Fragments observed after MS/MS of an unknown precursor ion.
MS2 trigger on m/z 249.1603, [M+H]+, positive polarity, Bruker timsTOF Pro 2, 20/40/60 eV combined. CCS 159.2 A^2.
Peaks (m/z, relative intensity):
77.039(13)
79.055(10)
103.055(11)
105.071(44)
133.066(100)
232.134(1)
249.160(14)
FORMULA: C14H20N2O2
GROUPS: amide, primary amine, benzene ring, morpholine
SMILES: Cc1ccc(C)c(C(=O)N2CCOC(CN)C2)c1
NAME: 1-[4-(2,5-dimethylbenzoyl)morpholin-2-yl]methanamine
